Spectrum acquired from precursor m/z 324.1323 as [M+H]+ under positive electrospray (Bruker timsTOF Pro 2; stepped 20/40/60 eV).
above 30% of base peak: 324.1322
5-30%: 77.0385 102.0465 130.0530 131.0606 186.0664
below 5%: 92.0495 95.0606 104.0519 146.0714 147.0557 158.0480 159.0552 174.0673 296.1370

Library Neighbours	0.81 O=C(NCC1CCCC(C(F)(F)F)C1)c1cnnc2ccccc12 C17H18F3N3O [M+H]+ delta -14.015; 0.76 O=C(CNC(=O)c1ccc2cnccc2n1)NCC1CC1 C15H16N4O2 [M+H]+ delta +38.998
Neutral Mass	323.1245
Candidate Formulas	C16H16F3N3O (+1.5 ppm), C15H21ClF3NO (-4.2 ppm), C10H18F5N3O3 (-5.6 ppm), C9H19FN7O3P (-6.4 ppm), C12H22ClF4NO2 (-7.7 ppm); 42 CHNOPSFCl formulas within 10 ppm
Formula	C16H16F3N3O
Fragments	186.0664 C10H8N3O+, 158.0480 C9H6N2O+, 131.0606 C8H7N2+, 130.0530 C8H6N2+, 77.0385 C6H5+
Smiles	O=C(NCC1(C(F)(F)F)CCCC1)c1cnnc2ccccc12
